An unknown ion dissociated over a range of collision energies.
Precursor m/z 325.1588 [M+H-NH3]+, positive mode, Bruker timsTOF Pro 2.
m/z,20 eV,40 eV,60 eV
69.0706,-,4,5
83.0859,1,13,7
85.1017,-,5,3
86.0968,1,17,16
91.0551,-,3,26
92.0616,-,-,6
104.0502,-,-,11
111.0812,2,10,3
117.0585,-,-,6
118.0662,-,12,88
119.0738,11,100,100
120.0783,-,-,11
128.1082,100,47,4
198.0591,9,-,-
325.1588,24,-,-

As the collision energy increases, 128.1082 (C7H14NO+) gives way to 119.0738 (C8H9N+) as the dominant ion.
What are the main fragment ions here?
128.1082 C7H14NO+, 119.0738 C8H9N+, 118.0662 C8H8N+, 111.0812 C7H11O+, 104.0502 C7H6N+, 86.0968 C5H12N+
Molecular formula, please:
C16H27N3O3S
Candidate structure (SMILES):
Cc1cc(C2CCCN(C(=O)CCS(=O)(=O)CC(C)C)C2)n[nH]1
Identified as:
1-[3-(5-methyl-1H-pyrazol-3-yl)piperidin-1-yl]-3-(2-methylpropanesulfonyl)propan-1-one
